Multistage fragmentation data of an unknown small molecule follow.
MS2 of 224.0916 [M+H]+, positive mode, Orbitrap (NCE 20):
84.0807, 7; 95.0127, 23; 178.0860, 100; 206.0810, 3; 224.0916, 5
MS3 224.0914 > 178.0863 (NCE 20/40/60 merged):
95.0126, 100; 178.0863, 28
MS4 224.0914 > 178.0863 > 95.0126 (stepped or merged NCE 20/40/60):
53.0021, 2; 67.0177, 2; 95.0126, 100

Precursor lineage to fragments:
C11H14NO4+ -(CH2O2)-> C10H12NO2+ -(C5H9N)-> C5H3O2+
1. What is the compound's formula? C11H13NO4
2. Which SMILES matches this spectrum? O=C(O)C1CCCCN1C(=O)c1ccco1
